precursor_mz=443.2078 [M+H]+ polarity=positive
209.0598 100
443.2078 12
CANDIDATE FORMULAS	C26H26N4O3 (+0.1 ppm), C15H31FN6O6S (-1.0 ppm), C16H33ClFN6O3P (-4.3 ppm); 78 CHNOPSFCl formulas within 5 ppm
FORMULA	C26H26N4O3
PRECURSOR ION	C26H27N4O3+
GROUPS	amide, ketone, benzene ring, piperazine, pyrazole
SMILES	O=C(c1ccccc1)c1ccccc1C(=O)N1CCN(C(=O)c2cc3n(n2)CCCC3)CC1
INSTRUMENT	Orbitrap ID-X
COLLISION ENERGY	NCE 20
